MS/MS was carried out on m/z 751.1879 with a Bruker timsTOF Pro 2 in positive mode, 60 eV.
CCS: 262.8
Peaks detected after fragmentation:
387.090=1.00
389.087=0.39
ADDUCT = [2M+Na]+
FORMULA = C18H18ClFN2O3
RDBE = 10
